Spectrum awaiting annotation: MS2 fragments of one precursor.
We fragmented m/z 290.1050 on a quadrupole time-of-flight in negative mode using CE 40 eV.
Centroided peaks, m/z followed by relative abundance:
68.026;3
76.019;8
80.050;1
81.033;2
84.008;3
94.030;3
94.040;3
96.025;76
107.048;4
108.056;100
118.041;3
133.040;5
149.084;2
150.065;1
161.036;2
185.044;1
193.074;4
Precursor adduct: [M-H]-. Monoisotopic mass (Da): 291.1132. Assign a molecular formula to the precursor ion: C13H13FN5O2-. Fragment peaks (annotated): 193.074 C8H9N4O2-; 133.040 C7H5N2O-; 108.056 C5H6N3-; 96.025 C5H3FN-; 84.008 C3H2NO2-; 76.019 C5H2N-. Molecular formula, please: C13H14FN5O2. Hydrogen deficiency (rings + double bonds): 9. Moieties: amide, pyridine, aryl fluoride. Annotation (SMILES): O=C(NCC1CCC(c2ncn[nH]2)O1)c1ccncc1F.
